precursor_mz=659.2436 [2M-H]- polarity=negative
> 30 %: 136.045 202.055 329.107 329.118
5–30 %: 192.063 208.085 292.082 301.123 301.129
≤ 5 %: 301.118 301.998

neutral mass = 330.1249
formula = C14H22N2O5S
fragments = 329.118 C14H21N2O5S-; 202.055 C8H12NO3S-; 136.045 C4H10NO2S-
groups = amide; alcohol; sulfonamide; furan
smiles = CCC1(O)CN(C(=O)c2ccc(S(=O)(=O)NC(C)(C)C)o2)C1
instrument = Bruker timsTOF Pro 2
collision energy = 40 eV
ccs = 236.6
